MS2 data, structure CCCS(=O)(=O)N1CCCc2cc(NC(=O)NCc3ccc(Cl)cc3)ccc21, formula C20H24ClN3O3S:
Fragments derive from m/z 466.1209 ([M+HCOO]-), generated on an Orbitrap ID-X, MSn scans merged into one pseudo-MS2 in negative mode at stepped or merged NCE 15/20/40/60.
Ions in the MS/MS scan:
strong (>30%): 63.9622 107.0168
medium (5-30%): 145.0769 420.1153
weak (<5%): 44.9976 64.9699 312.0902
